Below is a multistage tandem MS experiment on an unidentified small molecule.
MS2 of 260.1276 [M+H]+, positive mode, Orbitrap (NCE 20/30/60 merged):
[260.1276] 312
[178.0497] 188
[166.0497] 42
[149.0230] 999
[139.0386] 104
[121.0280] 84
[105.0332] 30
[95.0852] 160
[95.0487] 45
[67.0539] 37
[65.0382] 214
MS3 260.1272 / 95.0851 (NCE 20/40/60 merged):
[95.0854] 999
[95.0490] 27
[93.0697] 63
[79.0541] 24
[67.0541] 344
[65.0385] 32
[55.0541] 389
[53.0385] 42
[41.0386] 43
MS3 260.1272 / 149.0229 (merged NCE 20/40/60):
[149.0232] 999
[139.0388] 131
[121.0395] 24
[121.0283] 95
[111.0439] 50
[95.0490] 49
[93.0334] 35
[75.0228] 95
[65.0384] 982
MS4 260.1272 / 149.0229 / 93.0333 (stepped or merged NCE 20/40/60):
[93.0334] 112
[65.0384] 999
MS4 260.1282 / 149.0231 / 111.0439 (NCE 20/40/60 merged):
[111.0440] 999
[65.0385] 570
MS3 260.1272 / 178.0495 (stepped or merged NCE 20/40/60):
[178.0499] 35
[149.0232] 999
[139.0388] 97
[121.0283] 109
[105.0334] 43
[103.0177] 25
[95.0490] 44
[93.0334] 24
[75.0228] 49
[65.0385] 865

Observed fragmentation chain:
C15H18NO3+, minus C8H7NO3 gives C7H11+
C15H18NO3+, minus C7H13N gives C8H5O3+, minus C2O2 gives C6H5O+
C15H18NO3+, minus C6H10 gives C9H8NO3+
1. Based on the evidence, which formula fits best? C15H17NO3
2. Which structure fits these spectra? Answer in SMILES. CC1(C)C2CN(C(=O)c3ccc(C(=O)O)cc3)CC21
